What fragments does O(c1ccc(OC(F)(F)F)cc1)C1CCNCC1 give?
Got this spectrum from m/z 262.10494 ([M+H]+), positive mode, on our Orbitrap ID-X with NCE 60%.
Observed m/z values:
Major, >30%: [55.05394,56.04917,84.08036]
Moderate, 5-30%: [42.03363,67.05383]
Minor, <5%: [57.06955,82.06475]
